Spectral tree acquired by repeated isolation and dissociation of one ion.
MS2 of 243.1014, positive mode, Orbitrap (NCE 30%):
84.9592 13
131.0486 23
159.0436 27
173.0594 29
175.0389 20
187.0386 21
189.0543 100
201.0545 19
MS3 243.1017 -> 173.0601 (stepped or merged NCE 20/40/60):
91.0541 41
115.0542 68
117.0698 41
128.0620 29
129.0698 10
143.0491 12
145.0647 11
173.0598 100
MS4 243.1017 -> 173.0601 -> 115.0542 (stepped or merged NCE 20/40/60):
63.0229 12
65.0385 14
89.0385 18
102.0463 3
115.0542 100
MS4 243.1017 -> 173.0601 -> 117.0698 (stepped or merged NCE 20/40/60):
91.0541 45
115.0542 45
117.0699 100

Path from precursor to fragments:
C15H15O3+ -(C4H6O)-> C11H9O2+ -(C2H2O2)-> C9H7+
C15H15O3+ -(C4H6O)-> C11H9O2+ -(C2O2)-> C9H9+
Precursor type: [M+H-2H2O]+. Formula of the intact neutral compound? C15H18O5. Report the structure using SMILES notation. COc1ccc2ccc(=O)oc2c1CC(O)C(C)(C)O. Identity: Meranzin. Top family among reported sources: Rutaceae.
